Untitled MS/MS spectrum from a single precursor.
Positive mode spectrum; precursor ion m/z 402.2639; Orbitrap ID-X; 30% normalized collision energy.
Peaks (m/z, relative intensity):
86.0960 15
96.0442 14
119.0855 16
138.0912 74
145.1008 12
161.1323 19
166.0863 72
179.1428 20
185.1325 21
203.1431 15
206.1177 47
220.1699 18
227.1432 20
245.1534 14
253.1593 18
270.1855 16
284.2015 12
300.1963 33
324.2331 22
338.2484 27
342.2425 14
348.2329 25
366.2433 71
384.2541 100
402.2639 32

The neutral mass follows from [M+H]+ as 402.2639 - 1.0073 = 401.2566 Da.
Even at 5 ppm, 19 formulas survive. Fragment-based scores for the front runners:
C24H35NO4 0.0 ppm, 87%
C17H35N7O2S -1.7 ppm, 79%
C18H36N5O3P +2.6 ppm, 84%
C21H36FNO5 -2.8 ppm, 62%
Tie-break: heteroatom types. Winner C24H35NO4 (0.0 ppm, RDBE 8); runner-up C18H36N5O3P needs more element kinds.
Formulas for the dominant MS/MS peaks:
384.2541 C24H34NO3+, loss of water (H2O)
366.2433 C24H32NO2+, loss of two waters (H4O2)
338.2484 C23H32NO+, loss of CH4O3
300.1963 C19H26NO2+, loss of C5H10O2
206.1177 C12H16NO2+, loss of C12H20O2
Assign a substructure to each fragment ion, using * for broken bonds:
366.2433 *C1C=CC(=O)C23C(=O)NC(CC(C)C)C2C(C)C(C)=CC3C=C(C)CCC1*
Assign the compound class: Alkaloids and derivatives > Cytochalasans > Aspochalasins
Assigned: Aspochalasin D / C24H35NO4 / CC1=CC2C=C(C)C(C)C3C(CC(C)C)NC(=O)C23C(=O)C=CC(O)C(O)CC1
